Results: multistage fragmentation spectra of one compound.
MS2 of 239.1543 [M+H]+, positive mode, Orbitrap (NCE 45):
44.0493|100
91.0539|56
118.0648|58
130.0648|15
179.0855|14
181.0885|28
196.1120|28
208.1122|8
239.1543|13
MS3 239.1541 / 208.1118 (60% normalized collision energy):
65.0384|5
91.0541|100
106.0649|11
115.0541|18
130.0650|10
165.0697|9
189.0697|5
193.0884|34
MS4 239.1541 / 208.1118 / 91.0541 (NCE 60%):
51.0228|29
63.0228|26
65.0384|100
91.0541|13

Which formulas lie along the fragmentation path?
C16H19N2+, minus CH5N gives C15H14N+, minus C8H7N gives C7H7+
Q: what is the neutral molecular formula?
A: C16H18N2
Q: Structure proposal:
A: CN1Cc2c(N)cccc2C(c2ccccc2)C1
Q: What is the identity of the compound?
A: Nomifensine
